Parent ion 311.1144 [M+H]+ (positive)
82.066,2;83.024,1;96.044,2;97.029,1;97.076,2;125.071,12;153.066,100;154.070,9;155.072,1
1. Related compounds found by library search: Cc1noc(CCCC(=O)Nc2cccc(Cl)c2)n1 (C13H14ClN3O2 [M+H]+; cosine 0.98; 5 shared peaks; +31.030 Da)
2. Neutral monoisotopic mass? 310.1066
3. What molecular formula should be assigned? C16H14N4O3
4. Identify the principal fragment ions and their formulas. 125.071 C6H9N2O+
5. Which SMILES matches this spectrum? Cc1noc(CCCc2nc(-c3cc4ccccc4o3)no2)n1
6. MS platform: Bruker timsTOF Pro 2
7. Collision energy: 20 eV
8. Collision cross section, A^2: 168.7
